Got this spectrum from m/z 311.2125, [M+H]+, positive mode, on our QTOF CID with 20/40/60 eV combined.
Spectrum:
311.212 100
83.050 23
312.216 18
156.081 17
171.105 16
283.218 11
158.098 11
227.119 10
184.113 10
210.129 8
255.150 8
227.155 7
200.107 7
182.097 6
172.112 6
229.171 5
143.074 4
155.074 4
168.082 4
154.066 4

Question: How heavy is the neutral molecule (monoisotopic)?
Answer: 310.2045
Question: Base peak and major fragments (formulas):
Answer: 283.218 C19H27N2+, 171.105 C12H13N+, 158.098 C11H12N+, 156.081 C11H10N+, 83.050 C5H7O+
Question: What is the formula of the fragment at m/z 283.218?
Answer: C19H27N2+
Question: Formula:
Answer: C20H26N2O
Question: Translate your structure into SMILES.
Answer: CCc1cccc2c(C3CCN(C(=O)C4(C)CC4)CC3)c[nH]c12
